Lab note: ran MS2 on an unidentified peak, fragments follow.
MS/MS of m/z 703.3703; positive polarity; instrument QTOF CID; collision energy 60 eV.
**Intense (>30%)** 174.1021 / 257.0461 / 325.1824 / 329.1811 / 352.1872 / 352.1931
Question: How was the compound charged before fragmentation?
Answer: [2M+H]+
Question: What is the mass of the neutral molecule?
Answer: 351.1808
Question: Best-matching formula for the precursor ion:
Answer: C36H43N14O2+
Question: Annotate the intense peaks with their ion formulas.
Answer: 352.1872 C18H22N7O+; 174.1021 C10H12N3+
Question: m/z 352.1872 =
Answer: C18H22N7O+
Question: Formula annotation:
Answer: C18H21N7O
Question: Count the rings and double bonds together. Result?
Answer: 12
Question: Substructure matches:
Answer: amide; tertiary amine; benzene ring; pyrazole
Question: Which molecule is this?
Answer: 3,7-dimethyl-N-(1-methyl-3-phenyl-1H-pyrazol-4-yl)-5H,6H,7H,8H-[1,2,4]triazolo[4,3-a]pyrazine-6-carboxamide
Question: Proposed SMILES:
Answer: c1(-c2ccccc2)nn(C)cc1NC(=O)C1Cn2c(C)nnc2CN1C
